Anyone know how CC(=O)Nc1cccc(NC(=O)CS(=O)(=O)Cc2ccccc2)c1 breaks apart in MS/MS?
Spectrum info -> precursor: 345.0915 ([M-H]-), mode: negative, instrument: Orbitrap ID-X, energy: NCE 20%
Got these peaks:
≤ 5 %: m/z 195.0112,345.0904
5–30 %: m/z 63.9618,169.0320
> 30 %: m/z 175.0503
